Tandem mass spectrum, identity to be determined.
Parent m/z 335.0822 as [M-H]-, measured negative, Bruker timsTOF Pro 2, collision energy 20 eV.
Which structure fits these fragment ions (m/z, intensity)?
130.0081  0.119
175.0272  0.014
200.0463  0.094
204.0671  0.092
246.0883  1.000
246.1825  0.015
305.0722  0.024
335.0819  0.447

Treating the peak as [M-H]- leaves a neutral of 335.0822 + 1.0073 = 336.0895 Da.
Mass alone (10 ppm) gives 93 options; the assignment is C14H16N4O4S, error +0.7 ppm, RDBE 9.
Proposed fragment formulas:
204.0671 C11H10NO3-, loss of C3H5N3OS
130.0081 C3H4N3OS-, loss of C11H11NO3
Everything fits CCOc1ccccc1C(=O)NCC(=O)Nc1nnc(CO)s1, a C14H16N4O4S molecule.
